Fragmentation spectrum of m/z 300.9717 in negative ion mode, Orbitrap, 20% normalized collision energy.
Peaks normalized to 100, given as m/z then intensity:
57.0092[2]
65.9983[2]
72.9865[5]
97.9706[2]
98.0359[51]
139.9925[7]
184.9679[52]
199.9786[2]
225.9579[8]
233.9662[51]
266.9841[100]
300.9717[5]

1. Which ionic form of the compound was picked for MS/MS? [M-H]-
2. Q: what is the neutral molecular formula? C10H8Cl2N4OS
3. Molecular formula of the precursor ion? C10H7Cl2N4OS-
4. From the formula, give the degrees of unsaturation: 8
5. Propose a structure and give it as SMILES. N#CCC(=O)NNC(=S)Nc1ccc(Cl)c(Cl)c1
6. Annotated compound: iKIX1
